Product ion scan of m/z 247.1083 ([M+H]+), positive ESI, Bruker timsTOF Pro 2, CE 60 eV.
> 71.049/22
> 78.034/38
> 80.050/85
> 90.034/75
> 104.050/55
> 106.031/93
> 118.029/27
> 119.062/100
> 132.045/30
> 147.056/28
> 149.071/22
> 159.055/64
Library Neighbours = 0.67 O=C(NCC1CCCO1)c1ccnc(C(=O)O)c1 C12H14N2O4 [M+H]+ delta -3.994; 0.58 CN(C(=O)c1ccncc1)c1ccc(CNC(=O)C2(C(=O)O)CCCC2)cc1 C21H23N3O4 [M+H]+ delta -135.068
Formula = C13H14N2O3
Smiles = Cc1nc2c(NC(=O)C3CCCO3)cccc2o1
